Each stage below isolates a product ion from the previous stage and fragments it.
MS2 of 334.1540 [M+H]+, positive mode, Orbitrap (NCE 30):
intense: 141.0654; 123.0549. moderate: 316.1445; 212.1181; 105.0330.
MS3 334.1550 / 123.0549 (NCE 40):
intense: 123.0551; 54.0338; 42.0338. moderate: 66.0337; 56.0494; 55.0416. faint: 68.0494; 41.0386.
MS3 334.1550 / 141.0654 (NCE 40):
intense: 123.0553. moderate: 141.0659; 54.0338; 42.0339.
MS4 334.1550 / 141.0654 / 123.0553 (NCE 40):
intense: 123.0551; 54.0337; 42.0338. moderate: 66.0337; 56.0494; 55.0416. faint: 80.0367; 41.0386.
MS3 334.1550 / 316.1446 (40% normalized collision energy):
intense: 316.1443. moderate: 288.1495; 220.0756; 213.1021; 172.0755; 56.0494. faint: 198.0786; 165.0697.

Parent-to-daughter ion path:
C20H20N3O2+, minus C14H13NO gives C6H7N2O+
C20H20N3O2+, minus H2O gives C20H18N3O+
Elemental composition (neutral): C20H19N3O2. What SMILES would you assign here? Cc1ccc(NC(=O)c2cc(C)n(C)n2)c(C(=O)c2ccccc2)c1.
